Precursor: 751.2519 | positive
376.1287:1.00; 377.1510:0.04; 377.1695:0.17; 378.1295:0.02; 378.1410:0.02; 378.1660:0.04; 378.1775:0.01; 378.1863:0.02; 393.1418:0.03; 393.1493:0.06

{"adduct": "[2M+H]+", "formula": "C21H17N3O4", "instrument": "Bruker timsTOF Pro 2", "collision_energy": "20 eV", "ccs": "258.2"}
